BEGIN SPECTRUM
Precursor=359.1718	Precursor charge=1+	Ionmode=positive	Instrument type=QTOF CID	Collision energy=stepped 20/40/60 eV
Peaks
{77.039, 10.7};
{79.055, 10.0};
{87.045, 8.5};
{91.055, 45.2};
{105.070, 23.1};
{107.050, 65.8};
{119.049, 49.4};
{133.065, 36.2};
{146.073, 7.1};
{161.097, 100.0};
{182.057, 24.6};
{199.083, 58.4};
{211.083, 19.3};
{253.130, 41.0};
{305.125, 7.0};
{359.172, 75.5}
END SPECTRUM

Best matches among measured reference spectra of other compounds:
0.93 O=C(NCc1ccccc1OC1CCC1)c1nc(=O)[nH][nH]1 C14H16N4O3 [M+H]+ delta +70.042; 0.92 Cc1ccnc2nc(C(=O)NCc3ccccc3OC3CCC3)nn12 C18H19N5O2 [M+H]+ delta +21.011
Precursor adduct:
[M+H]+
Formula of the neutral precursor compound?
C18H22N4O4
What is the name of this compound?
N-{[2-(cyclopropylmethoxy)phenyl]methyl}-1-[(3R,4S)-4-hydroxyoxolan-3-yl]-1H-1,2,3-triazole-4-carboxamide
Report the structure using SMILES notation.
O=C(NCc1ccccc1OCC1CC1)c1cn(C2COCC2O)nn1
